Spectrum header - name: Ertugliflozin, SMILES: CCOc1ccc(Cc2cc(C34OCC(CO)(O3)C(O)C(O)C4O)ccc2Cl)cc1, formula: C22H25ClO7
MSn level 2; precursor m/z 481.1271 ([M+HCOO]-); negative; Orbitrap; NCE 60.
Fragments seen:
w (≤ 5 %): 55.018 [C3H3O-] / 208.052 / 209.096 [C15H13O-] / 236.047 / 238.063 / 245.073 [C15H14ClO-] / 266.094 [C17H14O3-] | m (5–30 %): 181.065 [C13H9O-] / 303.078 [C17H16ClO3-] | s (> 30 %): 44.998
